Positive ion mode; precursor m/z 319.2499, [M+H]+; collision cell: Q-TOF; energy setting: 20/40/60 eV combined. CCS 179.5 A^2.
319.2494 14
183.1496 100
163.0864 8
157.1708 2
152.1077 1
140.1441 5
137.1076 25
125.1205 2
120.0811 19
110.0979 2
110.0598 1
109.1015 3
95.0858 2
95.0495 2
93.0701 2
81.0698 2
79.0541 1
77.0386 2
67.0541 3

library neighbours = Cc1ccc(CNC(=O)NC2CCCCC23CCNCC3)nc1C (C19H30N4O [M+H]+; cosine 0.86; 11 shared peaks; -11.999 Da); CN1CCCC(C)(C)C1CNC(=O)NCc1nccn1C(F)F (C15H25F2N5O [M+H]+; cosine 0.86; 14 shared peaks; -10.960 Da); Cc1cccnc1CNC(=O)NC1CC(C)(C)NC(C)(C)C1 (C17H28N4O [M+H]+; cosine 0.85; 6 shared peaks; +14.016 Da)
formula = C18H30N4O
fragments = 183.1496 C10H19N2O+, 163.0864 C9H11N2O+, 140.1441 C9H18N+, 137.1076 C8H13N2+, 120.0811 C8H10N+, 109.1015 C8H13+
smiles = Cc1ccc(CNC(=O)NCC2N(C)CCCC2(C)C)nc1C
